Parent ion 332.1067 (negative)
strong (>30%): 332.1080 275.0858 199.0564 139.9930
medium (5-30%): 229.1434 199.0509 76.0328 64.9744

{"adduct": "[M-H]-", "formula": "C16H19N3O3S", "smiles": "CNC(=O)c1ccc(S(=O)(=O)N2CCn3cccc3C2C)cc1", "instrument": "Bruker timsTOF Pro 2", "collision_energy": "20/40/60 eV combined", "ccs": "181.3"}
